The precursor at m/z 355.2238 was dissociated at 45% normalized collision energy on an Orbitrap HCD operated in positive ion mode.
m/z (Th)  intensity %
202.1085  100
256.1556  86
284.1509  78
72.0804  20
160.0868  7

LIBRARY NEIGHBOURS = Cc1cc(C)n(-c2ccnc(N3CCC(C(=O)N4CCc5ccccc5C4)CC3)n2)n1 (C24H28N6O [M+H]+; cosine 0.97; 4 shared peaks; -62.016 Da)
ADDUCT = [M+H]+
NEUTRAL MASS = 354.2168
FORMULA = C19H26N6O
GROUPS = amide, piperidine, pyrrolidine, pyrazole
SMILES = Cc1cc(C)n(-c2cncc(N3CCC(C(=O)N4CCCC4)CC3)n2)n1
